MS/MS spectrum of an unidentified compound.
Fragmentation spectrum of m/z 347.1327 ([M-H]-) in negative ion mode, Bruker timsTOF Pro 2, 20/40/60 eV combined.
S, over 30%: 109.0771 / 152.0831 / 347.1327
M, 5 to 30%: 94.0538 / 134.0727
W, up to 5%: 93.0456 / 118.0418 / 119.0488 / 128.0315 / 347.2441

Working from [M-H]-: M = 347.1327 + 1.0073 = 348.1400 Da.
Formula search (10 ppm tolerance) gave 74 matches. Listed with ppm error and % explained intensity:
C17H18F2N4O2 +0.6 ppm, 100%
C12H24N6O2S2 -0.7 ppm, 100%
C11H20N6O7 +1.8 ppm, 100%
C12H16N10O3 -2.0 ppm, 100%
Although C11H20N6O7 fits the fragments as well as C17H18F2N4O2 does, the formula is C17H18F2N4O2 (+0.6 ppm, RDBE 10).
Candidate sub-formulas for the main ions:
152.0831 C7H10N3O-, loss of C10H7F2NO
134.0727 C7H8N3-, loss of C10H9F2NO2
128.0315 C6H4F2N-, loss of C11H13N3O2
109.0771 C6H9N2-, loss of C11H8F2N2O2
94.0538 C5H6N2-, loss of C12H11F2N2O2
Everything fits CC(C)c1[nH]ncc1C(=O)NC1CC(=O)N(c2c(F)cccc2F)C1, a C17H18F2N4O2 molecule.
Isomers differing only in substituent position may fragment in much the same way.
